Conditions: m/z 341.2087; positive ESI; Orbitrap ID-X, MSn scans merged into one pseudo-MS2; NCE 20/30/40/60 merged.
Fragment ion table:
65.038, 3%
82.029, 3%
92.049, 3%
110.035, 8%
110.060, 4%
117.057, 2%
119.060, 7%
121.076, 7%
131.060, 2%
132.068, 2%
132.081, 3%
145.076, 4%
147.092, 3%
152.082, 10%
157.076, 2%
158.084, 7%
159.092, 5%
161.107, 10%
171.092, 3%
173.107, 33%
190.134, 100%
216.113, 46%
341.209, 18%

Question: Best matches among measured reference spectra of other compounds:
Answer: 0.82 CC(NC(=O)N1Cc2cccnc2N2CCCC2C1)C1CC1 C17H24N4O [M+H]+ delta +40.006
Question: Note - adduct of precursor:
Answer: [M+H]+
Question: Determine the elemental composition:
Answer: C18H24N6O
Question: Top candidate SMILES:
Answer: CC(C)n1cc(NC(=O)N2Cc3ncccc3N3CCCC3C2)cn1
